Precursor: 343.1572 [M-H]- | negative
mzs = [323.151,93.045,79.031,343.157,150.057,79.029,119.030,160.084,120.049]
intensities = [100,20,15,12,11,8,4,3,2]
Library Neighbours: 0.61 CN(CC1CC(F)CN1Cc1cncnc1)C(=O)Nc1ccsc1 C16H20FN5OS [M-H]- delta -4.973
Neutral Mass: 344.1649
Formula: C18H21FN4O2
Smiles: O=C(NCC1CC(F)CN1Cc1cncnc1)c1cccc(CO)c1
Instrument: Bruker timsTOF Pro 2
Collision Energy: 20/40/60 eV combined
Ccs: 186.0
